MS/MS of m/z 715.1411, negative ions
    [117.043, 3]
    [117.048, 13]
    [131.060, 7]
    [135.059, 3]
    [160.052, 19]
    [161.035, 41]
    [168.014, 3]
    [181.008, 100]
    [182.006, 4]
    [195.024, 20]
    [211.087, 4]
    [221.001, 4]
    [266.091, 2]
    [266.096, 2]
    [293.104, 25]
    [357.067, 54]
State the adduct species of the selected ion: [2M-H]-. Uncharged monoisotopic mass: 358.0736. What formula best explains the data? C16H14N4O4S. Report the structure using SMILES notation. NC(=O)c1ccc(NC(=O)CN2C=Nc3ccccc3S2(=O)=O)cc1. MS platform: Bruker timsTOF Pro 2. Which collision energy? 60 eV. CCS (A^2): 246.8.
